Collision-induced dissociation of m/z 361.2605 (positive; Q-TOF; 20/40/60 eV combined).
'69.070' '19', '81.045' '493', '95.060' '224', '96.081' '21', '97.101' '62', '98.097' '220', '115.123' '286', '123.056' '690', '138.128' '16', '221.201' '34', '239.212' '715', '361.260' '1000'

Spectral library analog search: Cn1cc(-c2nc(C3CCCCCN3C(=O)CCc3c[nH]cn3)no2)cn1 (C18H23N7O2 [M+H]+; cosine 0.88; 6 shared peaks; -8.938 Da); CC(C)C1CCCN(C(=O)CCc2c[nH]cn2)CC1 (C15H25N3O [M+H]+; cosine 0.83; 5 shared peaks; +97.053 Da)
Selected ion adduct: [M+H]+
What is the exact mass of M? 360.2525
Which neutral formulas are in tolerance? C13H32N10S (0.0 ppm), C20H32N4O2 (+1.9 ppm), C18H37N2O3P (-2.7 ppm), C15H32F4N4O (+5.5 ppm), C17H33F5N2 (-8.8 ppm); 18 CHNOPSFCl formulas within 10 ppm
Formula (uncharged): C20H32N4O2
Note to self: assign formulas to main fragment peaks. 239.212 C14H27N2O+, 123.056 C6H7N2O+, 115.123 C6H15N2+, 95.060 C5H7N2+, 81.045 C4H5N2+
Candidate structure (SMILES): CC1CN(C(=O)CCc2c[nH]cn2)CC1CNC(=O)CC1CCCCC1
